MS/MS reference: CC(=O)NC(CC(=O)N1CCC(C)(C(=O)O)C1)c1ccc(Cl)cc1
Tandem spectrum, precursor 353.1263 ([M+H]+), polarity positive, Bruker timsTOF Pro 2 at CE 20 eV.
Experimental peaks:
High (> 30 %): 353.127 294.090 224.048 182.038 156.066 130.087 128.071
Mid (5–30 %): 165.011
CCS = 183.1
